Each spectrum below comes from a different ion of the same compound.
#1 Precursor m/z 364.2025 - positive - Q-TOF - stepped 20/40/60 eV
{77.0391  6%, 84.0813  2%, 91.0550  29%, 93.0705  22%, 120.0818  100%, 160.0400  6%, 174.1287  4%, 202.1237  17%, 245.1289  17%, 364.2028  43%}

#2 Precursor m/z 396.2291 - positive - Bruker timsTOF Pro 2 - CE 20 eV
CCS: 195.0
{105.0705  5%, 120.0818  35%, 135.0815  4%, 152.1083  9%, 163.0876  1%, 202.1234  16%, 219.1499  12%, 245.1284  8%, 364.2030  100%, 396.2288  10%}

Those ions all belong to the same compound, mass 395.2214 from 364.2025 as [M+H-CH3OH]+; 395.2218 from 396.2291 as [M+H]+.
FORMULA: C23H29N3O3
FRAGMENTS: from the [M+H-CH3OH]+ precursor, 245.1289 C14H17N2O2+; 202.1237 C13H16NO+; 120.0818 C8H10N+; 93.0705 C7H9+; 91.0550 C7H7+
SMILES: COCc1ccccc1CNC(=O)NCc1ccc(C(=O)N2CCCCC2)cc1
